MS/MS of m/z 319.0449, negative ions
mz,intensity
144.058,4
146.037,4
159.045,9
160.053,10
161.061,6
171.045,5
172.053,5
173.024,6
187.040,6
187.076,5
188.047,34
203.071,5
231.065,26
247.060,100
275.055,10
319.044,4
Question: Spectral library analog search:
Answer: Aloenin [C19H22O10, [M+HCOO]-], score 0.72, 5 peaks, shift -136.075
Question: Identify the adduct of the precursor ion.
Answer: [M-H]-
Question: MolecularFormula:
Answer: C15H12O8
Question: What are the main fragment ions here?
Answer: 275.055 C14H11O6-, 247.060 C13H11O5-, 231.065 C13H11O4-, 203.071 C12H11O3-, 187.076 C12H11O2-
Question: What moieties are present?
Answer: carboxylic acid; phenol; methoxy; benzene ring
Question: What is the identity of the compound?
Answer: alternarian acid
Question: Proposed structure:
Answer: COc1cc(O)c(C(=O)O)c(-c2c(C)cc(C(=O)O)oc2=O)c1
Question: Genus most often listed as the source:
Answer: Alternaria
Question: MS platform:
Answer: Orbitrap ID-X
Question: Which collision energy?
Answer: merged NCE 15/20/60
